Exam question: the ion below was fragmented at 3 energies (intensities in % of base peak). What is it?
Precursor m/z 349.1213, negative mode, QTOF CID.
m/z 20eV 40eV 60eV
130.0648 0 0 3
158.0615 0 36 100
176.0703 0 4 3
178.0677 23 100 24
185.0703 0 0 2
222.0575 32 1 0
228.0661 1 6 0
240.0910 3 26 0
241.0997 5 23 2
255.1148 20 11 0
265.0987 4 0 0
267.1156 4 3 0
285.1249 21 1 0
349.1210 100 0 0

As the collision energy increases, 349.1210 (C17H18FN2O5-) gives way to 158.0615 (C10H8NO-) as the dominant ion.
Adduct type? [M-H]-
Label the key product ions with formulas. 285.1249 C16H17N2O3-; 255.1148 C12H16FN2O3-; 241.0997 C11H14FN2O3-; 222.0575 C11H9FNO3-; 178.0677 C10H9FNO-; 158.0615 C10H8NO-
Provide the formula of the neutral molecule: C17H19FN2O5
Propose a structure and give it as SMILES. O=C(O)CC1CN(C(=O)c2cc(N3CCCC3=O)ccc2F)CCO1
